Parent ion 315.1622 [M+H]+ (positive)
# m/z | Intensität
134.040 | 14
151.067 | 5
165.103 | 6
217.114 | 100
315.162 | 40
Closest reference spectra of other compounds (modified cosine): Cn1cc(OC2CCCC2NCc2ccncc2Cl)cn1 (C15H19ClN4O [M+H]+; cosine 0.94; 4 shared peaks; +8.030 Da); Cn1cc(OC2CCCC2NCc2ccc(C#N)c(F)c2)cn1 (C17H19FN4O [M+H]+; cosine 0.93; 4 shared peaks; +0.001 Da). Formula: C17H19FN4O. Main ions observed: 217.114 C13H14FN2+, 165.103 C9H13N2O+, 134.040 C8H5FN+. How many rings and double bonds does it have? 10. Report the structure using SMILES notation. Cn1cc(OC2CCCC2NCc2ccc(C#N)cc2F)cn1. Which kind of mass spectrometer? Bruker timsTOF Pro 2. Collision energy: 20 eV. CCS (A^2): 180.1.
